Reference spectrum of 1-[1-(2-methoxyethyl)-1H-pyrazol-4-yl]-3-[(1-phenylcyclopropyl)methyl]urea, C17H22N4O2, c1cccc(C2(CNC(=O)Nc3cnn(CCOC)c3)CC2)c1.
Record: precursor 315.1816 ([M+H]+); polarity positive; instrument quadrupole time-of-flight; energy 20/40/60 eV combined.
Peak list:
148.113 100 / 91.055 31 / 315.182 28
168.077 24 / 131.086 17 / 136.051 13
103.055 11 / 106.066 6 / 119.073 5
116.062 5 / 129.070 4 / 185.104 4
109.040 3 / 81.045 3 / 77.039 3
115.055 3
